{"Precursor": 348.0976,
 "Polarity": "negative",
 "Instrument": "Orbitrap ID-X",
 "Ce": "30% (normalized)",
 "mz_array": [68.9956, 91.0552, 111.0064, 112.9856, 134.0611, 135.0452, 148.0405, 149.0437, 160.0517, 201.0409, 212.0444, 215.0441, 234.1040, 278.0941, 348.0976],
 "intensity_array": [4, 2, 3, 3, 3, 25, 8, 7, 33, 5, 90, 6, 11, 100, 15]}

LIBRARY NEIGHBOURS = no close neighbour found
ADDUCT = [M-H]-
NEUTRAL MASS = 349.1038
CANDIDATE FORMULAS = C12H25Cl2NO6 (-2.9 ppm), C17H14F3N3O2 (+3.1 ppm), C12H20F4NO4P (-5.0 ppm); 48 CHNOPSFCl formulas within 5 ppm
FORMULA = C17H14F3N3O2
FRAGMENTS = 278.0941 C16H12N3O2-, 234.1040 C15H12N3-, 215.0441 C9H6F3N2O-, 212.0444 C9H5F3N3-, 160.0517 C8H6N3O-
SMILES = Cc1cccc(C(=O)N2N=C(c3ccncc3)CC2(O)C(F)(F)F)c1
